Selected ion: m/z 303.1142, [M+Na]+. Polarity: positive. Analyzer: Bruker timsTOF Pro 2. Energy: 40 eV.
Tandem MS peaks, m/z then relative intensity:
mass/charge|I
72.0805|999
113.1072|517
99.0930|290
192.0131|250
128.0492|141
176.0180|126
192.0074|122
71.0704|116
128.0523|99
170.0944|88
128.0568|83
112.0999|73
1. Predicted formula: C14H20N2O2S
2. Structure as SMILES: C1CN(CCOc2ccc(SC)cc2)CCNC1=O
3. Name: 1-{2-[4-(methylsulfanyl)phenoxy]ethyl}-1,4-diazepan-5-one
